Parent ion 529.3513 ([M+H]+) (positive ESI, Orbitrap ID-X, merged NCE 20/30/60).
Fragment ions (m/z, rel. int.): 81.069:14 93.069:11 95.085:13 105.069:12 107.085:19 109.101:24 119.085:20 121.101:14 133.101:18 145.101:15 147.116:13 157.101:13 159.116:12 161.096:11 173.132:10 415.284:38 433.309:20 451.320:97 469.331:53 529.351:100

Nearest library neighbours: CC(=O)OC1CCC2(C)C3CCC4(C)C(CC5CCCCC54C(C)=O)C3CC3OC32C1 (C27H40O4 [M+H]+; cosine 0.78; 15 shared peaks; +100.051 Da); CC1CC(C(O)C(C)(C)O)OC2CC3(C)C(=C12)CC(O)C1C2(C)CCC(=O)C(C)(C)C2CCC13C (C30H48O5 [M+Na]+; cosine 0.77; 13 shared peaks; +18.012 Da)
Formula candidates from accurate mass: C26H49FN6S2 (-0.7 ppm), C25H45FN6O5 (+0.9 ppm), C32H48O6 (-2.0 ppm), C24H50ClFN4O5 (-2.6 ppm), C33H44N4O2 (-4.5 ppm); 62 CHNOPSFCl formulas within 5 ppm
Neutral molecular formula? C32H48O6
Label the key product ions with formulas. 469.331 C30H45O4+; 451.320 C30H43O3+; 433.309 C30H41O2+; 415.284 C26H39O4+; 109.101 C8H13+
Assign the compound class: Lipids and lipid-like molecules / Prenol lipids
Substructure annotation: ester; ketone; alcohol; epoxide; steroid-type tetracycle
What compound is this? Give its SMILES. CC(=O)OC(CC(C)C1=C2CC(O)C3C4(C)CCC(=O)C(C)(C)C4CCC3(C)C2(C)CC1=O)C1OC1(C)C
Record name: Alisol C monoacetate
Organisms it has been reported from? Alisma plantago-aquatica
